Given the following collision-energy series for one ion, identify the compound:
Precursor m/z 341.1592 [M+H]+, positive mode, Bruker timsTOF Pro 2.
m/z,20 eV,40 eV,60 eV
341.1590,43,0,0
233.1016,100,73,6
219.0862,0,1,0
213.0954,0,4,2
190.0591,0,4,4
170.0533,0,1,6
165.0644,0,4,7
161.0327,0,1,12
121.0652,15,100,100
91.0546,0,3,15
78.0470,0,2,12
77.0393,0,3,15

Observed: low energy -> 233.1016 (C9H12F3N4+) base peak; high energy -> 121.0652 (C8H9O+) base peak.
Major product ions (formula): 233.1016 C9H12F3N4+; 161.0327 C6H4F3N2+; 121.0652 C8H9O+; 91.0546 C7H7+
Write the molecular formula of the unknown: C16H19F3N4O
Which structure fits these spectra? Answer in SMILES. COc1ccc(CN(C)c2nc(N(C)C)cc(C(F)(F)F)n2)cc1
Name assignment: N2-[(4-methoxyphenyl)methyl]-N2,N4,N4-trimethyl-6-(trifluoromethyl)pyrimidine-2,4-diamine
